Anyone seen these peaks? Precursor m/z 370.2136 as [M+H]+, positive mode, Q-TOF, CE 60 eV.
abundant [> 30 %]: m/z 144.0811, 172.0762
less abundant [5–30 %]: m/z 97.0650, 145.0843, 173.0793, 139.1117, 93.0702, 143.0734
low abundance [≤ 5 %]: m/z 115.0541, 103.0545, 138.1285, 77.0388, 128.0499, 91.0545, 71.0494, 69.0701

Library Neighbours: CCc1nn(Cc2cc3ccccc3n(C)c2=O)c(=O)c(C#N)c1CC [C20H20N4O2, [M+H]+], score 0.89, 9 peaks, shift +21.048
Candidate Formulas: C14H33ClN5O2P (+0.8 ppm), C21H27N3O3 (+2.9 ppm), C15H29F2N3O5 (-3.3 ppm), C16H33F2N3S2 (-5.6 ppm); 44 CHNOPSFCl formulas within 10 ppm
Formula: C21H27N3O3
Diagnostic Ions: 77.0388 = phenyl
Rdbe: 10
Smiles: Cn1c(=O)c(CNC(=O)N2CC(C)(C)C2C2CCCO2)cc2ccccc21
